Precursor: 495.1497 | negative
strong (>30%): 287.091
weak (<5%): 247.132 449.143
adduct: [M+HCOO]-
candidate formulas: C19H29ClF5O2P (+0.2 ppm), C22H26O10 (-2.4 ppm), C20H25F3O8 (+3.0 ppm); 137 CHNOPSFCl formulas within 5 ppm
formula: C22H26O10
class: Flavonoids / Flavonoid glycosides
smiles: c1c(O)cc(O)c(C(=O)CCc2ccc(OC)cc2)c1OC1OC(CO)C(O)C(O)C1O
name: 4-Methoxyphlorizin
instrument: Orbitrap ID-X
collision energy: NCE 20
